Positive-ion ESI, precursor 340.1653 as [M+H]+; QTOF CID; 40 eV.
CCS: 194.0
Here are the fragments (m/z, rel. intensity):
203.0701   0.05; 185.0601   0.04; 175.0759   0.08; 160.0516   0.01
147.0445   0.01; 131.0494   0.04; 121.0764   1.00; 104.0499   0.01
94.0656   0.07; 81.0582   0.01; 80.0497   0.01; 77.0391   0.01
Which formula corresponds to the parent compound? C19H21N3O3
Precursor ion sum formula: C19H22N3O3+
Suggested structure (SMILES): O=C(NC1CCc2cn[nH]c2C1)C1CC1c1ccc2c(c1)OCCO2
Identity: 2-(2,3-dihydro-1,4-benzodioxin-6-yl)-N-(4,5,6,7-tetrahydro-1H-indazol-6-yl)cyclopropane-1-carboxamide
